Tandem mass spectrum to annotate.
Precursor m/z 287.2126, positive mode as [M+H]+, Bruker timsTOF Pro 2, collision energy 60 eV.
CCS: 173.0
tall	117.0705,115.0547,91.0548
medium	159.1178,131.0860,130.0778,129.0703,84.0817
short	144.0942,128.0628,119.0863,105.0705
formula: C18H26N2O
smiles: CC(NC1CCCCNC1=O)c1ccc2c(c1)CCCC2
